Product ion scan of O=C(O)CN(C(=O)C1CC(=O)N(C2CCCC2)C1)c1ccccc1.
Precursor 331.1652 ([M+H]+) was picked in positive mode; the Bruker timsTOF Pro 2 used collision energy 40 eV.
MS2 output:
strong (>30%): 106.065 [C7H8N+] 98.097 [C6H12N+] 84.045 [C4H6NO+]
medium (5-30%): 152.071 [C8H10NO2+] 234.077 [C12H12NO4+] 130.050 [C5H8NO3+] 188.072 [C11H10NO2+] 112.040 [C5H6NO2+]
